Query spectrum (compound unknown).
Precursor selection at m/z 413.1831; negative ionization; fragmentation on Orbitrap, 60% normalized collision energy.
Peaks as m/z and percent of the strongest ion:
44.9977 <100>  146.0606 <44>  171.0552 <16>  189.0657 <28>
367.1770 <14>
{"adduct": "[M+HCOO]-", "formula": "C20H24N4O3", "smiles": "CCn1ccnc1C1OCCCC1NC(=O)c1ccc2c(c1)CCC(=O)N2"}
